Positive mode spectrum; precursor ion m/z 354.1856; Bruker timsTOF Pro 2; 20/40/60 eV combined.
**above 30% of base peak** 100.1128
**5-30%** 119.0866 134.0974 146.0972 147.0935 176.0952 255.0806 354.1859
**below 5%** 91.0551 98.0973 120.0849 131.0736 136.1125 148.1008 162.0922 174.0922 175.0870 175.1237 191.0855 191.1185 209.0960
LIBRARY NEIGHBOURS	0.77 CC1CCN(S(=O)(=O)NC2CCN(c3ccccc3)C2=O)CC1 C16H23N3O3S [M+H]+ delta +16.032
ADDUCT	[M+H]+
CANDIDATE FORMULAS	C13H26F2N5O2P (-2.5 ppm), C17H27N3O3S (+2.9 ppm), C12H25F2N7OS (-7.4 ppm); 42 CHNOPSFCl formulas within 10 ppm
FORMULA	C17H27N3O3S
FRAGMENTS	255.0806 C11H15N2O3S+; 176.0952 C10H12N2O+; 147.0935 C6H15N2S+; 146.0972 C10H12N+; 134.0974 C9H12N+; 131.0736 C9H9N+; 119.0866 C9H11+; 100.1128 C6H14N+
SMILES	Cc1cc(C)c(NC(=O)CNS(=O)(=O)N2CCC(C)CC2)c(C)c1
